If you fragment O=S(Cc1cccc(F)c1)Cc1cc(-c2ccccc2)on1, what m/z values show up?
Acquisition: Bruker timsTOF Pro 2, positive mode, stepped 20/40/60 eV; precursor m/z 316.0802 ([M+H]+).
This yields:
mz:83.0297 | i:10; mz:103.0549 | i:2
mz:105.0342 | i:6; mz:109.0454 | i:100 | annotation:C7H6F+
mz:130.0660 | i:3; mz:131.0510 | i:6
mz:159.0688 | i:19; mz:207.0355 | i:5 | annotation:C10H9NO2S+
mz:316.0814 | i:12 | annotation:C17H15FNO2S+
Ion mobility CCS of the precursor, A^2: 167.2
